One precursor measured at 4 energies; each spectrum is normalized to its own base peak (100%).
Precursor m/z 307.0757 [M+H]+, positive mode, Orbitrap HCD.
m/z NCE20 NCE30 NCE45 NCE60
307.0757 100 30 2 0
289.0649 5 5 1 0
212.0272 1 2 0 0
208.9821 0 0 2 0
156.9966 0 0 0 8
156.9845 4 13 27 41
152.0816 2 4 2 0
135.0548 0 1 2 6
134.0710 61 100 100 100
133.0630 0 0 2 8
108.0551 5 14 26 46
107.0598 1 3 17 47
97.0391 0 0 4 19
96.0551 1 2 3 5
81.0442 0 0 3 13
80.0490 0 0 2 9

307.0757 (C14H13ClFN4O+) dominates at low energy and 134.0710 (C7H8N3+) at high energy.
Label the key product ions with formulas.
134.0710 C7H8N3+, 108.0551 C5H6N3+, 107.0598 C6H7N2+, 97.0391 C4H5N2O+, 81.0442 C4H5N2+
Top-ranked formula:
C14H12ClFN4O
Predicted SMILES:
c1(C(=O)NC2CN(c3cnccn3)C2)cc(F)cc(Cl)c1
